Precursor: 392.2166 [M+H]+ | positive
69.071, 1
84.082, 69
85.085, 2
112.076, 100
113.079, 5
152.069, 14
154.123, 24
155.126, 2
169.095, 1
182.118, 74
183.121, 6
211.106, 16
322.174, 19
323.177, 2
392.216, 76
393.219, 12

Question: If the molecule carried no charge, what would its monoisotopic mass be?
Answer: 391.2083
Question: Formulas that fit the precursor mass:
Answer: C23H34ClNS (-1.9 ppm), C18H28F3N3O3 (+2.7 ppm), C16H30F5N3S (+3.2 ppm), C21H27F2N3O2 (+5.6 ppm); 61 CHNOPSFCl formulas within 10 ppm
Question: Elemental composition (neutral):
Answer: C18H28F3N3O3
Question: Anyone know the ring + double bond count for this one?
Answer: 5
Question: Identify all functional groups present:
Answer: amide; piperidine; trifluoromethyl
Question: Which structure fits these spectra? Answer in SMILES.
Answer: CCCC(=O)N1CCCC(C(=O)N2CC(NC(C)=O)CCC2C(F)(F)F)C1
Question: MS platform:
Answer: Bruker timsTOF Pro 2
Question: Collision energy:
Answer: stepped 20/40/60 eV
Question: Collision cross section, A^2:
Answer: 189.0
